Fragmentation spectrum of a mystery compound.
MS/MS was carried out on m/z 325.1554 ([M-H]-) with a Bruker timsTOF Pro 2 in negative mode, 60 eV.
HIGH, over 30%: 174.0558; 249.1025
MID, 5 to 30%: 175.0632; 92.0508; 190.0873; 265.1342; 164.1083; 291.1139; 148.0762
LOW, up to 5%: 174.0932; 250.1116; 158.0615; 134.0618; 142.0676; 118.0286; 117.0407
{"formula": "C19H22N2O3", "name": "N-(5-tert-butyl-2-hydroxyphenyl)-4-acetamidobenzamide", "smiles": "CC(=O)Nc1ccc(C(=O)Nc2cc(C(C)(C)C)ccc2O)cc1"}
